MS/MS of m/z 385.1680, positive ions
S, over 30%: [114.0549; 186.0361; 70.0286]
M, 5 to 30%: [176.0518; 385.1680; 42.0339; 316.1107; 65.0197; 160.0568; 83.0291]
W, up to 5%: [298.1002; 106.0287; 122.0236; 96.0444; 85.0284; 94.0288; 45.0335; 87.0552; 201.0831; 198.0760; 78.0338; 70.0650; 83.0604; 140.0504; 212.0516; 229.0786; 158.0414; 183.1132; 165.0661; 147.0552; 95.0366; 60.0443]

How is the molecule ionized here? [M+H]+
Predicted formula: C17H22F2N4O4
Structure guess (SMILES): C1CN(C(=O)N2CCN(C(=O)c3ccnc(OCC(F)F)c3)CC2)CCO1
Instrument: Orbitrap ID-X
Collision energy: stepped or merged NCE 20/45/60
